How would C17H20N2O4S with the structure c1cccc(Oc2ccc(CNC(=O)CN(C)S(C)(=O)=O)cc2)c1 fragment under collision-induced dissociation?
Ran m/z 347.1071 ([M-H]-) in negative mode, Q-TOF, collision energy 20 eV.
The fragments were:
347.108, 39 = C17H19N2O4S-; 269.130, 100 = C16H17N2O2-; 78.986, 91 = CH3O2S-; 63.963, 11 = O2S-
Collision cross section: 189.2
